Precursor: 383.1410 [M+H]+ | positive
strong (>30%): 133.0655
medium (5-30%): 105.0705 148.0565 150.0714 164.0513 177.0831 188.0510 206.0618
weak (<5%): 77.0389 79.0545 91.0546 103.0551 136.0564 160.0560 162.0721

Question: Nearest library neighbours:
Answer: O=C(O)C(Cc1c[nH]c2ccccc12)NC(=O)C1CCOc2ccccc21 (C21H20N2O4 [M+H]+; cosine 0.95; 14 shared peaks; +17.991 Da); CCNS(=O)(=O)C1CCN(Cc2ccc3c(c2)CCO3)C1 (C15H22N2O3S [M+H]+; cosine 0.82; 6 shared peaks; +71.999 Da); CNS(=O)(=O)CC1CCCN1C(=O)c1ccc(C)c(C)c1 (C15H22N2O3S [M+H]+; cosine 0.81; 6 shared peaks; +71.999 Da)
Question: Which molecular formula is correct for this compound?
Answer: C21H19FN2O4
Question: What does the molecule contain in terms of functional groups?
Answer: carboxylic acid, amide, benzene ring, indole, aryl fluoride
Question: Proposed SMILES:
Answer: O=C(O)C(Cc1c[nH]c2cc(F)ccc12)NC(=O)C1CCOc2ccccc21
Question: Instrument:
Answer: Bruker timsTOF Pro 2
Question: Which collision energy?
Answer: 40 eV
Question: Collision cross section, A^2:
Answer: 182.9
